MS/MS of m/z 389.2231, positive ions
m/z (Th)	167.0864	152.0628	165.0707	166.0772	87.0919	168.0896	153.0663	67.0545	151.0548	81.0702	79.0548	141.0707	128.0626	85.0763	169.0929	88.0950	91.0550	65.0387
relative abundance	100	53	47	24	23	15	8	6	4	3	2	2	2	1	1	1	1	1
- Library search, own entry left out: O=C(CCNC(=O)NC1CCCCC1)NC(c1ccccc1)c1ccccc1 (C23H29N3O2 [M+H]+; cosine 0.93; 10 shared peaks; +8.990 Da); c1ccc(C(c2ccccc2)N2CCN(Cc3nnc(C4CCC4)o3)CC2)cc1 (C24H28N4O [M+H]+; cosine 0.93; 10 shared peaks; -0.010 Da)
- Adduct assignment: [M+H]+
- Computed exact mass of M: 388.2151
- Assigned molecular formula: C25H28N2O2
- Elemental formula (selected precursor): C25H29N2O2+
- For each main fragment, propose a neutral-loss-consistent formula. 167.0864 C13H11+; 166.0772 C13H10+; 165.0707 C13H9+; 87.0919 C4H11N2+; 81.0702 C6H9+; 67.0545 C5H7+
- What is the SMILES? C1CN(C(=O)C(c2ccccc2)c2ccccc2)CCN1C(=O)CC1C=CCC1
- Substance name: 1-{4-[2-(cyclopent-2-en-1-yl)acetyl]piperazin-1-yl}-2,2-diphenylethan-1-one
- Instrument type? Bruker timsTOF Pro 2
- Which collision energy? 60 eV
- Collision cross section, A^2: 202.3
